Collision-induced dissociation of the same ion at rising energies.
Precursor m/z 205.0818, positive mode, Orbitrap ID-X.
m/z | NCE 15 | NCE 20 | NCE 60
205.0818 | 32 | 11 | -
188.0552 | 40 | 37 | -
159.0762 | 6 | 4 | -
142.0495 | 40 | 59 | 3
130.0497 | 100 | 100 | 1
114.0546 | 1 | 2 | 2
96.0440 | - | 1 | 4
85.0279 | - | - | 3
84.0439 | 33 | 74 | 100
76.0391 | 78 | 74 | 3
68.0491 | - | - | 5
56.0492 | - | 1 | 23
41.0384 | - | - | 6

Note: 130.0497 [C5H8NO3+] is the top peak at low CE, replaced by 84.0439 [C4H6NO+] once the energy is high.
{"adduct": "[M+H]+", "formula": "C7H12N2O5", "np_class": "Amino acids and Peptides > Small peptides", "name": "gamma-Glu-Gly", "smiles": "NC(CCC(=O)NCC(=O)O)C(=O)O"}
